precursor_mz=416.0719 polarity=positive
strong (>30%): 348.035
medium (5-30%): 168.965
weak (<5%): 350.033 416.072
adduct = [M+H]+
neutral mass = 415.0644
formula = C18H18BrN5O2
fragments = 348.035 C15H15BrN3O2+, 168.965 C7H6Br+
smiles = Cn1nc(C(=O)N(CCn2ccnc2)Cc2ccccc2Br)ccc1=O
instrument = Bruker timsTOF Pro 2
collision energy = 20 eV
ccs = 189.2
